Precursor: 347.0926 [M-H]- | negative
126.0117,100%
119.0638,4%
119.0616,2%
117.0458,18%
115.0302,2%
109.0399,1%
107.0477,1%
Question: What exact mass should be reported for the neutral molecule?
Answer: 348.0989
Question: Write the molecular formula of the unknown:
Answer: C16H17ClN4O3
Question: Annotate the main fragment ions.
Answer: 126.0117 C6H5ClN-
Question: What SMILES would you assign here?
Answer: Cn1nc(C(=O)NCCCC(=O)Nc2ccc(Cl)cc2)ccc1=O
Question: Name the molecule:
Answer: N-(4-chlorophenyl)-4-[(1-methyl-6-oxo-1,6-dihydropyridazin-3-yl)formamido]butanamide
Question: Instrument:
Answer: Bruker timsTOF Pro 2
Question: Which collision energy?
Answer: 60 eV
Question: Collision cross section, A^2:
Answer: 180.6
